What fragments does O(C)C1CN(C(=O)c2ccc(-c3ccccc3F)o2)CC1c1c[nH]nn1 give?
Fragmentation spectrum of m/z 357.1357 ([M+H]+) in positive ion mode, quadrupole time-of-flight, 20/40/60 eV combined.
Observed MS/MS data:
[80.050,5.3];
[92.050,3.0];
[112.076,6.6];
[123.025,3.3];
[133.045,100.0];
[189.035,87.9];
[195.088,12.9];
[297.104,3.8];
[357.137,26.6]
Collision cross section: 185.1
